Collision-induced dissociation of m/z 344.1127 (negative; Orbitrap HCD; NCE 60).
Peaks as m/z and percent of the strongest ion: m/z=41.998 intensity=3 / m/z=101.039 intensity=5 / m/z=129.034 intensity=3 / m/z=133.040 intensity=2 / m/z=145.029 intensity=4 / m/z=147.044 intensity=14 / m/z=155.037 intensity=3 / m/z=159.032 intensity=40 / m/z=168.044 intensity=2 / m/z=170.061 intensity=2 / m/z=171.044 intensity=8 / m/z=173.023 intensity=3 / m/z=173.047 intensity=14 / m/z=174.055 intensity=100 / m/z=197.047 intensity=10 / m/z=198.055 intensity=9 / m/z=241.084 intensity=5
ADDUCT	[M-H]-
NEUTRAL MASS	345.1212
PRECURSOR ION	C18H18NO6-
FRAGMENTS	198.055 C12H8NO2-; 174.055 C10H8NO2-; 171.044 C11H7O2-; 159.032 C9H5NO2-; 147.044 C9H7O2-
FORMULA	C18H19NO6
SMILES	CC1=C(C(=O)OCC2CCCO2)C2(O)C(=O)c3ccccc3C2(O)N1
